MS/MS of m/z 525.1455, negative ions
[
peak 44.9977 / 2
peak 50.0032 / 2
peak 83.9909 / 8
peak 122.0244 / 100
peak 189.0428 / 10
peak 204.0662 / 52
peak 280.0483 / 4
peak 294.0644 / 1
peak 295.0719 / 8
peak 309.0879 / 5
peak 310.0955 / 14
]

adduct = [M+HCOO]-
formula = C24H24N4O5S
precursor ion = C25H25N4O7S-
fragments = 309.0879 C17H13N2O4-, 83.9909 C3H2NS-
class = Organooxygen compounds / Ethers
smiles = COc1cc(Oc2ccnc3cc(OC)c(OC)cc23)ccc1NC(=O)NC(C)c1nccs1
instrument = Orbitrap ID-X
collision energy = NCE 60
